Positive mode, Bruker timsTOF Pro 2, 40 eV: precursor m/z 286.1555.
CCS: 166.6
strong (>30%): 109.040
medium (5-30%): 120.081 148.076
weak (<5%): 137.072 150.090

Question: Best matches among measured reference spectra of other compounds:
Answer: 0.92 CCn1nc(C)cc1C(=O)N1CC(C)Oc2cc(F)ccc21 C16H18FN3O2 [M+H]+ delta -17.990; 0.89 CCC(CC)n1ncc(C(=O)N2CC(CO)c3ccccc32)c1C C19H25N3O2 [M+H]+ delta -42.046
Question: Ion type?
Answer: [M+H]+
Question: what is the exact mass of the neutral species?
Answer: 285.1477
Question: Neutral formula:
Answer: C16H19N3O2
Question: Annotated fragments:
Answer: 148.076 C9H10NO+; 120.081 C8H10N+; 109.040 C5H5N2O+
Question: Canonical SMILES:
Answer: CCn1nc(C)cc1C(=O)N1CCOc2cc(C)ccc21
